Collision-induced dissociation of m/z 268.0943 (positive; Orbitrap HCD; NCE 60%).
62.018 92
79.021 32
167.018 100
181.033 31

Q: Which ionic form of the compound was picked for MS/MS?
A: [M+Na]+
Q: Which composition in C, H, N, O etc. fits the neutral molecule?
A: C14H15NO3
